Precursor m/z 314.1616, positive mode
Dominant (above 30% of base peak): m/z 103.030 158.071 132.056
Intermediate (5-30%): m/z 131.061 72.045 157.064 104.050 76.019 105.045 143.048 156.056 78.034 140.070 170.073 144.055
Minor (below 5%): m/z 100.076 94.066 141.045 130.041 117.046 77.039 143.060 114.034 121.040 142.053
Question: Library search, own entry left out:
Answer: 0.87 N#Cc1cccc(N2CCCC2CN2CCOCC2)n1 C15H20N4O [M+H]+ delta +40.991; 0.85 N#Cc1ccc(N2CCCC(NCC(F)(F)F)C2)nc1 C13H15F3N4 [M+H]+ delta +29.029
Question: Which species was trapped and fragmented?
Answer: [M+H]+
Question: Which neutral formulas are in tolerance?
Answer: C16H19N5O2 (+1.4 ppm), C10H21F2N5O4 (-5.9 ppm), C13H25F2NO3S (+6.4 ppm), C9H24N5O5P (+9.0 ppm), C13H23N5O2S (-9.3 ppm); 26 CHNOPSFCl formulas within 10 ppm
Question: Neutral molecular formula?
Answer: C16H19N5O2
Question: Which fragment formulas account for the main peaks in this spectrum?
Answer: 158.071 C9H8N3+, 132.056 C7H6N3+, 103.030 C6H3N2+
Question: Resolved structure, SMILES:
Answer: CN(C)C(=O)C1CC(=O)N(C2CN(c3cccc(C#N)n3)C2)C1
Question: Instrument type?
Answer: Bruker timsTOF Pro 2
Question: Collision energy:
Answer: 60 eV
Question: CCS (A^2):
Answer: 170.4
